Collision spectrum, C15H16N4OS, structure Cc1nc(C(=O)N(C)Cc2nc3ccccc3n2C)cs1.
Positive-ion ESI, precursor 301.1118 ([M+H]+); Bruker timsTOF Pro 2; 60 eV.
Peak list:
[145.077, 1000] "C9H9N2+"
[103.043, 217]
[77.040, 203] "C6H5+"
[128.050, 177] "C9H6N+"
[126.002, 140] "C5H4NOS+"
[92.051, 120]
[118.066, 114]
[117.058, 106]
[129.047, 101] "C5H9N2S+"
[130.053, 83] "C8H6N2+"
[119.062, 71]
[91.055, 71]
